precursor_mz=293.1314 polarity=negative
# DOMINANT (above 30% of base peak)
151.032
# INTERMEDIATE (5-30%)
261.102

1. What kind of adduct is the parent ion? [M-H]-
2. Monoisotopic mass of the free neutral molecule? 294.1380
3. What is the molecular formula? C15H19FN2O3
4. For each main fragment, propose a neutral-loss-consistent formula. 261.102 C14H14FN2O2-, 151.032 C7H4FN2O-
5. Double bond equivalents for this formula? 7
6. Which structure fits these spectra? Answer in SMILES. C1CCCCC1C(=O)Nc1ccc(F)c(NC(=O)OC)c1
7. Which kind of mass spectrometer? Bruker timsTOF Pro 2
8. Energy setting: 60 eV
9. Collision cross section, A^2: 175.0
